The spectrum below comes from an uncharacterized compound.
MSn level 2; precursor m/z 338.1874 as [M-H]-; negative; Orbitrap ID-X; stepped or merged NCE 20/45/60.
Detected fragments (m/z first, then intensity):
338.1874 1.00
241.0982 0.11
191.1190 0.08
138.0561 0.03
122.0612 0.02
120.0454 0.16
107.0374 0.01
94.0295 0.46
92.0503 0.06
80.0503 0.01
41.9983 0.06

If [M-H]- is correct, the neutral compound is 338.1874 + 1.0073 = 339.1947 Da.
Of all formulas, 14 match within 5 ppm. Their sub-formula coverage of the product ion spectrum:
C20H25N3O2 0.0 ppm, 100%
C10H23F2N9O2 +1.2 ppm, 84%
C17H26FN3O3 -3.4 ppm, 89%
C13H22FN9O +4.5 ppm, 86%
C18H30NO3P -4.9 ppm, 82%
Taking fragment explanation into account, C20H25N3O2 ranks highest (0.0 ppm; RDBE 10).
My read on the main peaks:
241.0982 C14H13N2O2-, loss of C6H11N
191.1190 C11H15N2O-, loss of C9H9NO
138.0561 C7H8NO2-, loss of C13H16N2
120.0454 C7H6NO-, loss of C13H18N2O
94.0295 C5H4NO-, loss of C15H20N2O
92.0503 C6H6N-, loss of C14H18N2O2
41.9983 CNO-, loss of C19H24N2O; cyanate
For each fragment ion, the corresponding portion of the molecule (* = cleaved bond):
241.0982 *n1cc(C(=O)Nc2ccc(CC)cc2)ccc1=O
191.1190 *c1ccc(=O)n(CCN2CCCC2)c1
138.0561 *Cn1cc(C(*)=O)ccc1=O
94.0295 *c1ccc(=O)n(*)c1
Answer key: N-(4-ETHYLPHENYL)-6-OXO-1-[2-(PYRROLIDIN-1-YL)ETHYL]-1,6-DIHYDROPYRIDINE-3-CARBOXAMIDE (C20H25N3O2); SMILES CCc1ccc(NC(=O)c2ccc(=O)n(CCN3CCCC3)c2)cc1
